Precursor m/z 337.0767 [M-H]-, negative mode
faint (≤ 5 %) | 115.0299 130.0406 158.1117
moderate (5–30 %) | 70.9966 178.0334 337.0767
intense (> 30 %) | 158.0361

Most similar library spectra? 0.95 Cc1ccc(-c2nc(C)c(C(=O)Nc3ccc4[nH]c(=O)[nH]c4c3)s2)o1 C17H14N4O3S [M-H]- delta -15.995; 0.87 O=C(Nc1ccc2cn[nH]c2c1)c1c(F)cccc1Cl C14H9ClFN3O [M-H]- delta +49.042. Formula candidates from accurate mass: C17H14N4O2S (+0.7 ppm), C8H14F4N4O6 (-2.9 ppm), C13H22O6S2 (-5.3 ppm), C11H14ClF3N6O (-8.9 ppm); 102 CHNOPSFCl formulas within 10 ppm. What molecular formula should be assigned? C17H14N4O2S. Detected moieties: amide; benzene ring; furan; pyrazole; thiazole. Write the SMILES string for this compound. Cc1ccc(-c2nc(C)c(C(=O)Nc3ccc4c[nH]nc4c3)s2)o1. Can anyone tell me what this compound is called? N-(2H-indazol-6-yl)-4-methyl-2-(5-methylfuran-2-yl)-1,3-thiazole-5-carboxamide. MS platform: Bruker timsTOF Pro 2. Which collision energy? stepped 20/40/60 eV. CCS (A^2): 187.1.
